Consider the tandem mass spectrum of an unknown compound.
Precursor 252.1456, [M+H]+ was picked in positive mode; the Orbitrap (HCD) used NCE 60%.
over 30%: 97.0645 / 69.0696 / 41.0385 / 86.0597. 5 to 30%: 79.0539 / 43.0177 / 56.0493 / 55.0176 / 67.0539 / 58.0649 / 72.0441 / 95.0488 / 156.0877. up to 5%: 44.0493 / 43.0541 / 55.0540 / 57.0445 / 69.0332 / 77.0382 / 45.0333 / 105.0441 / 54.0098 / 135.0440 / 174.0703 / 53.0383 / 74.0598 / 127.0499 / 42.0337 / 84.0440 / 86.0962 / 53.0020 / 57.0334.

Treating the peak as [M+H]+ leaves a neutral of 252.1456 - 1.0073 = 251.1383 Da.
Candidates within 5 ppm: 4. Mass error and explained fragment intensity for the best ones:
C11H17N5O2 +0.4 ppm, 100%
C11H25NOS2 +2.3 ppm, 57%
C6H18ClN9 +3.8 ppm, 45%
C8H18FN5O3 -4.2 ppm, 90%
The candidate C11H17N5O2 wins on explained fragment intensity; error +0.4 ppm, RDBE 6.
Going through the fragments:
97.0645 C6H9O+, loss of C5H9N5O
86.0597 C4H8NO+, loss of C7H10N4O
79.0539 C6H7+, loss of C5H11N5O2
69.0696 C5H9+, loss of C6H9N5O2
41.0385 C3H5+, loss of C8H13N5O2
Substructures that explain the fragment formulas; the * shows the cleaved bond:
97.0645 *C(=O)C1CC1(C)C
86.0597 *C1CN(*)CCO1
69.0696 *C1CC1(C)C
The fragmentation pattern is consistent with CC1(C)CC1C(=O)N1CCOC(c2nn[nH]n2)C1, formula C11H17N5O2.
